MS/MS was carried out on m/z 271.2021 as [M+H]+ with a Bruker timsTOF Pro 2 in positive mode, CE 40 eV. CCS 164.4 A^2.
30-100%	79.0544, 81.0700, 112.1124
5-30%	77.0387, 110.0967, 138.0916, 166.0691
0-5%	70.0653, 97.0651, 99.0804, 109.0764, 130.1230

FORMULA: C14H26N2O3
SMILES: CN(CC1(O)CCCC1)C(=O)NC1CCCOCC1
